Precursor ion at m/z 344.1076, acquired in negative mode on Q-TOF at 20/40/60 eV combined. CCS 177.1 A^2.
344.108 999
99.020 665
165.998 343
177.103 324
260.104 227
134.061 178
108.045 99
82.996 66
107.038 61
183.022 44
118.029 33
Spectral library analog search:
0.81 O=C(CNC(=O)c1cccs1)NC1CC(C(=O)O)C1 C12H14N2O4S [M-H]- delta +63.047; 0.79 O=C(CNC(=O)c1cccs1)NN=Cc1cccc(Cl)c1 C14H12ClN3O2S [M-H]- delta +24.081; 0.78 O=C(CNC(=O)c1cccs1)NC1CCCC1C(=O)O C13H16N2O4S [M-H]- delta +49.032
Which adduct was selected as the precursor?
[M-H]-
Candidate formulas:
C15H13F2N7O (-0.3 ppm), C17H19N3O3S (+0.5 ppm), C17H17ClFN5 (-2.2 ppm), C9H23N5O5S2 (+2.4 ppm), C13H20F4NO3P (+9.2 ppm); 70 CHNOPSFCl formulas within 10 ppm
Top-ranked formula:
C17H19N3O3S
Top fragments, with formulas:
177.103 C10H13N2O-, 165.998 C7H4NO2S-, 99.020 C3H3N2O2-
Annotated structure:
c1ccc(N2CCN(C(=O)CNC(=O)c3cccs3)CC2)c(O)c1
Annotated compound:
N-{2-[4-(2-hydroxyphenyl)piperazin-1-yl]-2-oxoethyl}thiophene-2-carboxamide
